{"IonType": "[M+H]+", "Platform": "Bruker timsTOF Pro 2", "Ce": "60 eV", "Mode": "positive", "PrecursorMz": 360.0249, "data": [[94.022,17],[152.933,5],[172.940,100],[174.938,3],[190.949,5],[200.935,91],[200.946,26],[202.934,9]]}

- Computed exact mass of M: 359.0168
- What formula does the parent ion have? C14H16BrFNO4+
- Which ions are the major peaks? 200.935 C7H3BrFO+, 172.940 C6H3BrF+, 152.933 C6H2Br+, 94.022 C6H3F+
- Calculated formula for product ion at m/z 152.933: C6H2Br+
- To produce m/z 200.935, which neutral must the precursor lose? C7H13NO3
- Which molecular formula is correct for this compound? C14H15BrFNO4
- Calc. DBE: 7
- Functional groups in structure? carboxylic acid; amide; benzene ring; aryl fluoride; aryl bromide
- Report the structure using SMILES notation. O=C(O)CN(C(=O)c1cc(Br)ccc1F)C1CCOCC1
